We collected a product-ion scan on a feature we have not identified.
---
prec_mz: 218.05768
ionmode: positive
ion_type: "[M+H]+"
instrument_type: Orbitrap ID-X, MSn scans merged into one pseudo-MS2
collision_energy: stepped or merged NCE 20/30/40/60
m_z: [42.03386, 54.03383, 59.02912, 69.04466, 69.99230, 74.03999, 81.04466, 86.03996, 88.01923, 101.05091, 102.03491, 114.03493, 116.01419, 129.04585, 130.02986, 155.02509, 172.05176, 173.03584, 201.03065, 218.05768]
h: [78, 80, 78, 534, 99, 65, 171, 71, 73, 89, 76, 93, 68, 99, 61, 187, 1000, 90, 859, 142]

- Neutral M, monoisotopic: 217.0499
- Formula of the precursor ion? C7H9FN3O4+
- Write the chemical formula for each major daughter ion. 201.03065 C7H6FN2O4+; 172.05176 C6H7FN3O2+; 155.02509 C6H4FN2O2+; 81.04466 C4H5N2+; 69.04466 C3H5N2+
- Deduce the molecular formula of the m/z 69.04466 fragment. C3H5N2+
- What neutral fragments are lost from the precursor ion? H3N (ammonia) to 201.03065; CH2O2 (formic acid (or H2O + CO)) to 172.05176
- Identify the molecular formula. C7H8FN3O4
- Index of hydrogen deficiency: 5
- To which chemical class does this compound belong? Organic acids and derivatives > Carboxylic acids and derivatives > Amino acids, peptides, and analogues
- Which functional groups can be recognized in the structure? carboxylic acid, primary amine, pyrimidine, aryl fluoride
- What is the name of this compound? (S)-(-)-5-fluorowillardiine
- Annotated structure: O=c1[nH]c(=O)n(CC(N)C(=O)O)cc1F
